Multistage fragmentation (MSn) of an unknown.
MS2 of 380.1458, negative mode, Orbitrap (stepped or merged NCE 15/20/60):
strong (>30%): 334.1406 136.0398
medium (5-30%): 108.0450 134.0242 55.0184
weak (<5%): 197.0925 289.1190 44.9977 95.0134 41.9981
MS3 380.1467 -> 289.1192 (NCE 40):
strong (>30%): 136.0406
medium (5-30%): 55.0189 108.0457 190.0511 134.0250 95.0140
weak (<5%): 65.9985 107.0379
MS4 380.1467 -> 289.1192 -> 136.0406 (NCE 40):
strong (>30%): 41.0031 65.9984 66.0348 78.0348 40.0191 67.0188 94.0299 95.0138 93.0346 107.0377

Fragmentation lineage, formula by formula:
C17H22N3O7- -(C2H5NO3)-> C15H17N2O4- -(C8H11NO2)-> C7H6NO2-
Which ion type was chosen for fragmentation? [M+HCOO]-
Composition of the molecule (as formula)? C16H21N3O5
Compound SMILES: c12cc(NC(=O)C(C)N3CCCC(O)(C(N)=O)C3)ccc1OCO2
